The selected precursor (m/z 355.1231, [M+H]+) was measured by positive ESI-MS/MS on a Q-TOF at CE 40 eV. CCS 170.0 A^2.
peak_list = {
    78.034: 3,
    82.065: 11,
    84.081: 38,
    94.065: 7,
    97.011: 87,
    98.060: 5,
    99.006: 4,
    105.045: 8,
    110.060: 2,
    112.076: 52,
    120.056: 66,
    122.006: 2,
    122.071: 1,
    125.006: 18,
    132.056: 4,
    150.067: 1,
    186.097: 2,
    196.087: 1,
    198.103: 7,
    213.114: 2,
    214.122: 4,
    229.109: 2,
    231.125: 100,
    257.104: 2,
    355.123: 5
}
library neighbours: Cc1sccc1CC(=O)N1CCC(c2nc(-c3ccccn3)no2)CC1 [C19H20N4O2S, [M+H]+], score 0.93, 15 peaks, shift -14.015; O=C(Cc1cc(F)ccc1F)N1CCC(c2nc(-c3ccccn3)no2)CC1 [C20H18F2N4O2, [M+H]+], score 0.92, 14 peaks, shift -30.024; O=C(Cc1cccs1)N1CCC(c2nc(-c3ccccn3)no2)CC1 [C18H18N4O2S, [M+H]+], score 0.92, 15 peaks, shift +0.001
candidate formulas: C9H18F4N4O6 (-1.2 ppm), C18H24ClO3P (+1.9 ppm), C18H18N4O2S (+2.2 ppm), C9H22Cl2F2N6O2 (+2.5 ppm), C14H23FO7S (+2.7 ppm); 95 CHNOPSFCl formulas within 10 ppm
formula: C18H18N4O2S
fragments: 231.125 C12H15N4O+; 120.056 C6H6N3+; 112.076 C6H10NO+; 97.011 C5H5S+; 84.081 C5H10N+
diagnostic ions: 84.081 = tetrahydropyridinium (piperidine type)
smiles: O=C(Cc1ccsc1)N1CCC(c2nc(-c3ccccn3)no2)CC1
